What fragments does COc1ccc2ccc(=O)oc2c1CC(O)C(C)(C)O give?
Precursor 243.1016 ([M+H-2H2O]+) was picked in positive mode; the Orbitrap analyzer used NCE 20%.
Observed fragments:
mass=189.0545, height=1.00 (C11H9O3+)
mass=243.1015, height=0.66 (C15H15O3+)
mass=187.0387, height=0.40 (C11H7O3+)
mass=201.0543, height=0.38 (C12H9O3+)
mass=173.0594, height=0.27 (C11H9O2+)
mass=175.0388, height=0.18 (C10H7O3+)
mass=159.0439, height=0.18 (C10H7O2+)
mass=69.0694, height=0.10 (C5H9+)
mass=57.0697, height=0.09 (C4H9+)
